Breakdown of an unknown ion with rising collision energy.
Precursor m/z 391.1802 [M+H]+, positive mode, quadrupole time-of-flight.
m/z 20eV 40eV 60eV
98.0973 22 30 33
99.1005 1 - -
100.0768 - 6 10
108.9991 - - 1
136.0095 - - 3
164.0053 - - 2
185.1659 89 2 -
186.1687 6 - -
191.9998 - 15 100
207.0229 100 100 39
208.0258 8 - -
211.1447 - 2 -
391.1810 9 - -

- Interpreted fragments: 191.9998 C8H4N2O2S+, 185.1659 C10H21N2O+, 100.0768 C5H10NO+, 98.0973 C6H12N+
- So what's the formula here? C19H26N4O3S
- Top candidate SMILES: COc1cccc2sc(NC(=O)N3CCC(CN4CCOCC4)CC3)nc12
